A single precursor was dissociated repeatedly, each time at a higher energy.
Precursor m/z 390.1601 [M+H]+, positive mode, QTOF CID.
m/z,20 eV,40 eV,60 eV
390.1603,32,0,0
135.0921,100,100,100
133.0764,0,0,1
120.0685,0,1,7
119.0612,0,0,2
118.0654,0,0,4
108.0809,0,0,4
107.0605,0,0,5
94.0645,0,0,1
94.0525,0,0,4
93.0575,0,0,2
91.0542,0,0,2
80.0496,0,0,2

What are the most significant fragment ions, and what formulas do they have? 135.0921 C8H11N2+
Formula: C18H23N5O3S
Connectivity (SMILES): CN(Cc1cn2c(n1)CCCC2)S(=O)(=O)c1ccc2c(c1)n(C)c(=O)n2C
